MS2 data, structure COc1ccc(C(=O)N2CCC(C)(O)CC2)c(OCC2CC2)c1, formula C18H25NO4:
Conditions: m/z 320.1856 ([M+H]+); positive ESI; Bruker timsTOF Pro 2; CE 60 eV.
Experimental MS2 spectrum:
77.0391 (3), 95.0495 (19), 98.0965 (3), 105.0337 (4), 108.0212 (10), 123.0443 (7), 133.0286 (3), 151.0392 (100)
